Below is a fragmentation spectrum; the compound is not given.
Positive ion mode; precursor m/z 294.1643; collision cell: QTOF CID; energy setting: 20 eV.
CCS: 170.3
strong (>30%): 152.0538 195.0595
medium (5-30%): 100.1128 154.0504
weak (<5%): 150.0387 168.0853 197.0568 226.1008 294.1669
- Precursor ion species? [M+H]+
- Loss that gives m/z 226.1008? C5H8
- Give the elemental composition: C15H23N3OS
- Which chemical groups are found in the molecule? urea; thiazole
- Molecule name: 1-[cyclopropyl(5-methyl-1,3-thiazol-2-yl)methyl]-3-(1-cyclopropylethyl)-3-methylurea
- Annotation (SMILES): Cc1cnc(C(NC(=O)N(C)C(C)C2CC2)C2CC2)s1
